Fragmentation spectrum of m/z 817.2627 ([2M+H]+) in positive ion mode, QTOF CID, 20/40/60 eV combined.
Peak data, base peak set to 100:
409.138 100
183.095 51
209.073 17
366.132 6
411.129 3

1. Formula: C18H24N4O3S2
2. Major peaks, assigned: 183.095 C9H15N2S+
3. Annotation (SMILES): CCC1CCc2nc(NC(=O)NCc3ccc(S(N)(=O)=O)cc3C)sc2C1
4. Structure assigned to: 3-(6-ethyl-4,5,6,7-tetrahydro-1,3-benzothiazol-2-yl)-1-[(2-methyl-4-sulfamoylphenyl)methyl]urea
